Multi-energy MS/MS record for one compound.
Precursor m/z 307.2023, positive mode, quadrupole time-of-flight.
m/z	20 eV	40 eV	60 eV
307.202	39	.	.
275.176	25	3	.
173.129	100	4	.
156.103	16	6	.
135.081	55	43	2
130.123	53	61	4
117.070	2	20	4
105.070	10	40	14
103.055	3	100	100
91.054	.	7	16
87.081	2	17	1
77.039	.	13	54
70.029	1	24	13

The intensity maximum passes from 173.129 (C8H17N2O2+) at low energy to 103.055 (C8H7+) at high energy.
Adduct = [M+H]+
Fragments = 275.176 C16H23N2O2+, 173.129 C8H17N2O2+, 156.103 C8H14NO2+, 135.081 C9H11O+, 130.123 C7H16NO+, 117.070 C9H9+, 105.070 C8H9+, 103.055 C8H7+
Formula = C17H26N2O3
Smiles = CCC1(C)CN(C(=O)NC(COC)c2ccccc2)CCO1
